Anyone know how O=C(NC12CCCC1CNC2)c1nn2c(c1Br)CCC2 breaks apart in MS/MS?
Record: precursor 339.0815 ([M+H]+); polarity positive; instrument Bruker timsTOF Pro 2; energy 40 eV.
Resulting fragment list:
| m/z | rel. int. | ion |
|---|---|---|
| 81.070 | 4 | C6H9+ |
| 93.070 | 5 | C7H9+ |
| 110.097 | 36 | C7H12N+ |
| 212.966 | 100 | C7H6BrN2O+ |
| 229.993 | 5 | C7H9BrN3O+ |
| 321.072 | 7 | C14H18BrN4+ |
| 322.056 | 5 | C14H17BrN3O+ |
| 339.083 | 10 | C14H20BrN4O+ |
